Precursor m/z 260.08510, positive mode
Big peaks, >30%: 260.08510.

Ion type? [M+H]+. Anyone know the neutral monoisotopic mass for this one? 259.0779. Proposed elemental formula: C13H13N3OS. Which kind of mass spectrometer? Orbitrap ID-X. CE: NCE 20.
